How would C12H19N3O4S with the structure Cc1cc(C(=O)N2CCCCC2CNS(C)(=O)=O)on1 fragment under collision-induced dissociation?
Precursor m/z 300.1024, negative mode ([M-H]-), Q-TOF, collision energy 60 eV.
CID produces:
63.962:49 78.973:91 78.986:31 93.996:100 152.069:5
